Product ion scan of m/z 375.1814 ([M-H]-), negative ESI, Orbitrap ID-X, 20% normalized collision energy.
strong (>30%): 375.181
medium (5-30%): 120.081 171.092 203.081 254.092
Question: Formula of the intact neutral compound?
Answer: C22H24N4O2
Question: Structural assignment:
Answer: N(C(=O)CNC(=O)c1cnn(Cc2ccccc2)c1C)c1c(C)cccc1C
